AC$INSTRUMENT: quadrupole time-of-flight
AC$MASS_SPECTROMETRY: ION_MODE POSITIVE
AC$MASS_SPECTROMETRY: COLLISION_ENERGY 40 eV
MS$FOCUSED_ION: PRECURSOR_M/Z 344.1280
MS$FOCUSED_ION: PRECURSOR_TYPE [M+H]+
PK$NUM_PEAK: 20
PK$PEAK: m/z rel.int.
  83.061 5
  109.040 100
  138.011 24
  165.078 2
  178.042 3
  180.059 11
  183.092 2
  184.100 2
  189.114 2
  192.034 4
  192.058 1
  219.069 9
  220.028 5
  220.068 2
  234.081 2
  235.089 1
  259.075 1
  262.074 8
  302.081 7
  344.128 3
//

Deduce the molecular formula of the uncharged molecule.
C17H18ClN5O
Assigned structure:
CC(C)c1c(NC(=O)c2ccnn2C)cnn1-c1ccccc1Cl
